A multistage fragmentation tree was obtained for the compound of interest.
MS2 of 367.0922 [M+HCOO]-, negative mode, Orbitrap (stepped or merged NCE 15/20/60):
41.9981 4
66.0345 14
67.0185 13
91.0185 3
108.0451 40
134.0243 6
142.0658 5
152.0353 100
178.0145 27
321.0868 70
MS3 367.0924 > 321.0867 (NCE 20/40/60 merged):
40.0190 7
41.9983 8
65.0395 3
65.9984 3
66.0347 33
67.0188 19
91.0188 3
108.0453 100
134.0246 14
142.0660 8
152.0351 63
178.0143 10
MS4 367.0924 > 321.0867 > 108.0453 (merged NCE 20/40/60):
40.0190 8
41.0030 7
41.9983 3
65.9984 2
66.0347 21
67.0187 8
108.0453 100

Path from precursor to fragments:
C19H15N2O6- -(CH2O2)-> C18H13N2O4- -(C12H7NO3)-> C6H6NO-
formula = C18H14N2O4
name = FzM1.8
smiles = c1cccc2cc(NC(=O)Nc3cc(O)cc(C(=O)O)c3)ccc12
